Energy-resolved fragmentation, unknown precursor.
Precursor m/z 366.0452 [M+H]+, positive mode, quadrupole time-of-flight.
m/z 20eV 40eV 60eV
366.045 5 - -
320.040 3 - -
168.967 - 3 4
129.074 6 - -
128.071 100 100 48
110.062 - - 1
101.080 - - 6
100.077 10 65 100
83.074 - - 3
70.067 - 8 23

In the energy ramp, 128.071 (C6H10NO2+) starts as the base peak and 100.077 (C5H10NO+) ends as it.
Q: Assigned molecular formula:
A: C15H16BrN3O3
Q: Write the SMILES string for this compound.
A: O=C(O)C1CCCN1Cc1nc(Cc2cccc(Br)c2)no1
